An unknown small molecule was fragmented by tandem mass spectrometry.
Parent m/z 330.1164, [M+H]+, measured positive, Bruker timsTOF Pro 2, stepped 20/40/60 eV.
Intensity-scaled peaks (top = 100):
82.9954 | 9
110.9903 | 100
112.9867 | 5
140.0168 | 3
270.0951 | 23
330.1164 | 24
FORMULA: C18H19NO3S
SMILES: COC(=O)C1(c2ccccc2)CCN(C(=O)c2ccsc2)CC1
